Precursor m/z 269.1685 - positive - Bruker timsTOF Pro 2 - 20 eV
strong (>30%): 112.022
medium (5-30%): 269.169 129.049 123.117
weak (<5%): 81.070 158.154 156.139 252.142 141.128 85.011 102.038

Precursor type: [M+H]+. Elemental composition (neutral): C14H24N2OS. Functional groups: alcohol, secondary amine, thiazole. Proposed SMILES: Cc1ncsc1CNC1CCCCC1CCCO.
